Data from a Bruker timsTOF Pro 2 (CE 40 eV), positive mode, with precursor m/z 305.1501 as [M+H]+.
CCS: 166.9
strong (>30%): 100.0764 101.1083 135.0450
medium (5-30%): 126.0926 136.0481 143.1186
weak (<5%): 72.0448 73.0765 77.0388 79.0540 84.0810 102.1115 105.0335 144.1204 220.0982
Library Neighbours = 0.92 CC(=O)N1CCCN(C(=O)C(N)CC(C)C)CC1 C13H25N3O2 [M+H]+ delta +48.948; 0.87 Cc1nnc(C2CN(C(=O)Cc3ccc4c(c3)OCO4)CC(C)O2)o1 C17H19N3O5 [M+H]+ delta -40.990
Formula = C16H20N2O4
Groups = amide; benzene ring
Smiles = CC(=O)N1CCCN(C(=O)Cc2ccc3c(c2)OCO3)CC1
